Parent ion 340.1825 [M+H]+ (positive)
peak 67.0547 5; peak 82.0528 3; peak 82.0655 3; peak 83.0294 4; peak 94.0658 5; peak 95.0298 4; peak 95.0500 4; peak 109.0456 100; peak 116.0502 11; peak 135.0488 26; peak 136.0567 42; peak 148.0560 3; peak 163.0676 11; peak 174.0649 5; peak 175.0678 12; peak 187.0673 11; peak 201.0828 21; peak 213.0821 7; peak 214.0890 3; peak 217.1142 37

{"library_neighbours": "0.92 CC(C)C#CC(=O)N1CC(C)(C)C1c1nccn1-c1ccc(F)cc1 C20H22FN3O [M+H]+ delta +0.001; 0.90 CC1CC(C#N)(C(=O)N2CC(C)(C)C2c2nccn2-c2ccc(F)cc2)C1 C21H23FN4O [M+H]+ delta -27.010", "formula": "C20H22FN3O", "fragments": "217.1142 C13H14FN2+, 213.0821 C13H10FN2+, 201.0828 C12H10FN2+, 187.0673 C11H8FN2+, 175.0678 C10H8FN2+, 174.0649 C9H8N3O+, 163.0676 C9H8FN2+, 109.0456 C7H6F+", "smiles": "CC(C)C#CC(=O)N1CC(C)(C)C1c1nccn1-c1cccc(F)c1", "name": "1-{2-[1-(3-fluorophenyl)-1H-imidazol-2-yl]-3,3-dimethylazetidin-1-yl}-4-methylpent-2-yn-1-one", "instrument": "Bruker timsTOF Pro 2", "collision_energy": "60 eV", "ccs": "185.4"}
